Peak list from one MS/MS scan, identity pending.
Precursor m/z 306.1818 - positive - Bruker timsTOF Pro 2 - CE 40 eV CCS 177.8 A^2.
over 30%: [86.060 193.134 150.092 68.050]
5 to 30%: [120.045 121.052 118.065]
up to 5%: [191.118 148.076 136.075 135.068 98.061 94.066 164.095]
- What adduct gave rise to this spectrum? [M+H]+
- What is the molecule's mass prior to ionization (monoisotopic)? 305.1739
- Fragment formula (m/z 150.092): C9H12NO+
- m/z 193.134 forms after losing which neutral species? C5H7NO2
- Which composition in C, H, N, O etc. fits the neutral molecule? C16H23N3O3
- What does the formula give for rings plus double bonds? 7
- Which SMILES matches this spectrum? COc1ccccc1N1CCN(C(=O)C2CC(O)CN2)CC1
- Which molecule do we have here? 5-[4-(2-methoxyphenyl)piperazine-1-carbonyl]pyrrolidin-3-ol
